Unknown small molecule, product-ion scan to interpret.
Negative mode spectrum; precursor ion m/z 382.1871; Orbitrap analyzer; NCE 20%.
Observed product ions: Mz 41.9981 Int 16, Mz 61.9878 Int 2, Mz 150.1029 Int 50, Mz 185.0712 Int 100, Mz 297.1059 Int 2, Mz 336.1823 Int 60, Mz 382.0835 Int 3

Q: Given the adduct [M+HCOO]-, what is the neutral mass? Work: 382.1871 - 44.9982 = 337.1889 Da.
Even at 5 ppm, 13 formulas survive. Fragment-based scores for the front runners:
C18H27NO5 -0.1 ppm, 34%
C14H23F4N5 -0.2 ppm, 55%
C11H27N7O3S -2.1 ppm, 99%
C19H23N5O -4.0 ppm, 99%
C11H25ClFN9 -4.9 ppm, 55%
Tied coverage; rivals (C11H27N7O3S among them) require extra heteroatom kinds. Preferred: C19H23N5O, -4.0 ppm, RDBE 11.
Sub-formulas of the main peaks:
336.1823 C19H22N5O-, loss of formic acid from the adduct (CH2O2)
185.0712 C11H9N2O-, loss of C9H15N3O2
150.1029 C8H12N3-, loss of C12H12N2O3
41.9981 CNO-, loss of C19H24N4O2; cyanate
Substructure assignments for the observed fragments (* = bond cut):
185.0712 *C(=O)NCCc1c[nH]c2ccccc12
150.1029 *N1CCCCC1c1ncc[nH]1
The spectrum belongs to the C19H23N5O compound O=C(NCCc1c[nH]c2ccccc12)N1CCCCC1c1ncc[nH]1.
